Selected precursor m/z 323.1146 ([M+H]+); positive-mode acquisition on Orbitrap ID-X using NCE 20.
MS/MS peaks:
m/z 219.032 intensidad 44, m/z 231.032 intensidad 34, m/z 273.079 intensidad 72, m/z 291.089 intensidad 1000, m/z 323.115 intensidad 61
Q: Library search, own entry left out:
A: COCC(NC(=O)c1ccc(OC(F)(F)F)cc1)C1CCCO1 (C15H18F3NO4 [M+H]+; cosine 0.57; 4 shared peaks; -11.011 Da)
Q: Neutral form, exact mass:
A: 322.1084
Q: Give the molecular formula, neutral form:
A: C16H19ClN2O3
Q: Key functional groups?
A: ester, methoxy, benzene ring, pyridine, aryl chloride
Q: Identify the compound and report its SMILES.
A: COC(=O)c1c(NCCC(C)C)c2cccc(Cl)c2[nH]c1=O
Q: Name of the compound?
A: METHYL 8-CHLORO-4-[(3-METHYLBUTYL)AMINO]-2-OXO-1,2-DIHYDROQUINOLINE-3-CARBOXYLATE
